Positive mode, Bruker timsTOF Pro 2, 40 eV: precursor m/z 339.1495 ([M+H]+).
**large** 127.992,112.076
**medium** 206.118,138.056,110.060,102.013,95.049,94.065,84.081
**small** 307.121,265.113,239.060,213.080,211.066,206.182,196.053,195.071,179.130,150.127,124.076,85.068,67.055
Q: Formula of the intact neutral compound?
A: C15H22N4O3S
Q: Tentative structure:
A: n1ncsc1NC(=O)C1CCN(C(=O)CC2(OC)CCC2)CC1
